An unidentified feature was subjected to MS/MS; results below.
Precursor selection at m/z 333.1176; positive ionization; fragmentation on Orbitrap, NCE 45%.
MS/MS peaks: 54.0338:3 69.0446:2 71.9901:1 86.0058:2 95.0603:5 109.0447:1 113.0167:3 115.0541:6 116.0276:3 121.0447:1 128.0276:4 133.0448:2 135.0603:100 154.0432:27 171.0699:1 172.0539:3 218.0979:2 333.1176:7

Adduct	[M+H]+
Formula	C16H17FN4OS
Smiles	Cc1nnc(N2CC(NC(=O)C3(c4ccc(F)cc4)CC3)C2)s1
